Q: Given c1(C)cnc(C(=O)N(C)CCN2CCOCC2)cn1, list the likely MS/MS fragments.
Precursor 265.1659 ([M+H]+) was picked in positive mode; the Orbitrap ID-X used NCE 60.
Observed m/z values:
52.018 (37, C3H2N+), 66.034 (116, C4H4N+), 93.044 (36, C5H5N2+), 111.055 (999, C5H7N2O+), 139.050 (115), 178.098 (290, C9H12N3O+)
